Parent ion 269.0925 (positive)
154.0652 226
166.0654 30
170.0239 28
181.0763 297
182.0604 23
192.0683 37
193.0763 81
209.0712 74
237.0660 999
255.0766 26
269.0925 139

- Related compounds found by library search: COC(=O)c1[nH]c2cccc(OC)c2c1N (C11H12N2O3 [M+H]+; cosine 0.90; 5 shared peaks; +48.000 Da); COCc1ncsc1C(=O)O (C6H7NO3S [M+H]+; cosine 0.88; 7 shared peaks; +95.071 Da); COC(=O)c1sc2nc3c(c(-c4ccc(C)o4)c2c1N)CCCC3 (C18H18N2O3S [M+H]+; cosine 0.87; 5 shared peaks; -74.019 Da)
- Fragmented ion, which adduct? [M+H]+
- Molecular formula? C15H12N2O3
- Exercise: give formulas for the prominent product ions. 237.0660 C14H9N2O2+, 193.0763 C13H9N2+, 181.0763 C12H9N2+
- What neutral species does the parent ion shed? CH4O (methanol) to 237.0660
- What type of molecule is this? Organoheterocyclic compounds > Isoquinolines and derivatives > Isoquinolones and derivatives
- What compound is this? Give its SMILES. COC(=O)c1[nH]c(=O)c2ccccc2c1-c1ccc[nH]1
- Instrument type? Orbitrap ID-X
- Energy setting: stepped or merged NCE 15/20/60
